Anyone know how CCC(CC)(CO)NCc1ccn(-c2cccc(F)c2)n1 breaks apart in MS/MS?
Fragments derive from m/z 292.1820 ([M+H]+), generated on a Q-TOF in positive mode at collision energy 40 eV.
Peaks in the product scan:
high:
175.067
mid:
134.041 135.048 148.056
Ion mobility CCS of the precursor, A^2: 172.2
